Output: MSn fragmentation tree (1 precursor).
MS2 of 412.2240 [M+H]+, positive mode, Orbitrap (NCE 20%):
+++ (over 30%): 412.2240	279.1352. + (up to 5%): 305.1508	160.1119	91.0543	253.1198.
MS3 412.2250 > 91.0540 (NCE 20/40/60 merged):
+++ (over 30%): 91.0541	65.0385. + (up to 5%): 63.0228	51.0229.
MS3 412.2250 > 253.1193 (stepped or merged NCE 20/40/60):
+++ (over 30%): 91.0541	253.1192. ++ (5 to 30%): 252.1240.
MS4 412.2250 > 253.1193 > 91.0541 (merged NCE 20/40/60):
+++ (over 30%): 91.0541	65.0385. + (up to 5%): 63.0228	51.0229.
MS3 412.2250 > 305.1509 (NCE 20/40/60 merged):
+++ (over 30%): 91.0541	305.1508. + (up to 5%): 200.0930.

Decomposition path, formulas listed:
C24H26N7+ -(C17H19N7)-> C7H7+
C24H26N7+ -(C11H13N)-> C13H13N6+ -(C6H6N6)-> C7H7+
C24H26N7+ -(C7H9N)-> C17H17N6+
Based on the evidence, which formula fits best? C24H25N7
Propose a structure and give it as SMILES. n1c(N2CCN(Cc3ccccc3)CC2)nc2nccnc2c1NCc1ccccc1
